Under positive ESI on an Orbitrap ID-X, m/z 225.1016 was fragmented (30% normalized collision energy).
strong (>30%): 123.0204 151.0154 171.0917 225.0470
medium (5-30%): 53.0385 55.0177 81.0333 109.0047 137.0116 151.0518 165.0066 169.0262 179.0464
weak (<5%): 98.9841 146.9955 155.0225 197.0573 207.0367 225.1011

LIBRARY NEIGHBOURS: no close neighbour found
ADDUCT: [M+H-H2O]+
FORMULA: C14H14N2O2
RDBE: 9
SMILES: O=C(O)C1CCC1n1cc(-c2ccccc2)cn1
NAME: 2-(4-phenyl-1H-pyrazol-1-yl)cyclobutane-1-carboxylic acid
